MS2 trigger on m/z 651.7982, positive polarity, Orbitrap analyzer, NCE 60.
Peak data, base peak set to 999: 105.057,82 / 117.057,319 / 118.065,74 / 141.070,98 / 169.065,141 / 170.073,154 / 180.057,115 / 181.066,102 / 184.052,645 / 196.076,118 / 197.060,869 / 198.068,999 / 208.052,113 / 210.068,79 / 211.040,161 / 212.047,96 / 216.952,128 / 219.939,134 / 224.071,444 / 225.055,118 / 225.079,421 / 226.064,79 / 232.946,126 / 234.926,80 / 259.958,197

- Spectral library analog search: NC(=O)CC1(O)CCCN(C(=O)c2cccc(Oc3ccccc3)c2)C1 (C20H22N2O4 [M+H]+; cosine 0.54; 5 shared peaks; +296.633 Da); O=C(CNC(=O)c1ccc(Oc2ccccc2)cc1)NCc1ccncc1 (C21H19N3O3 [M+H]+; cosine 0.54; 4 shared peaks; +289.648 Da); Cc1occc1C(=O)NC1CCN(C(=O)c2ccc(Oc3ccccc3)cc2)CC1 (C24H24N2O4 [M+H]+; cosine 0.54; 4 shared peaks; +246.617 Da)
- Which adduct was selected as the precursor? [M+H]+
- Monoisotopic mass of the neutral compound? 650.7901
- Anyone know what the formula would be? C15H12I3NO4
- Identify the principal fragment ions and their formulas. 259.958 C8H7INO+, 234.926 C6H4IO2+, 219.939 C6H5IO+
- Anyone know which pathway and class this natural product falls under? Amino acids and Peptides; Small peptides; Aminoacids
- What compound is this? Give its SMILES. NC(Cc1cc(I)c(Oc2ccc(O)c(I)c2)c(I)c1)C(=O)O
- Compound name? liothyronine
